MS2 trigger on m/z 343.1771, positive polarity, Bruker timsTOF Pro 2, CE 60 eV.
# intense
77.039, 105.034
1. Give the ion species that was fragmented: [M+H]+
2. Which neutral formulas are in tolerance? C18H22N4O3 (+1.8 ppm), C16H24F2N4S (+2.5 ppm), C10H26N6O5S (+3.8 ppm), C14H26F3N2O2P (+4.2 ppm); 48 CHNOPSFCl formulas within 10 ppm
3. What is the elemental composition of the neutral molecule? C18H22N4O3
4. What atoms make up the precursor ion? C18H23N4O3+
5. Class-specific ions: 105.034 = benzoyl, 77.039 = phenyl
6. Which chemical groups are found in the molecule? amide; benzene ring; pyrrolidine
7. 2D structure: CC(=O)NC(C)(C)c1noc(C2CCCN2C(=O)c2ccccc2)n1
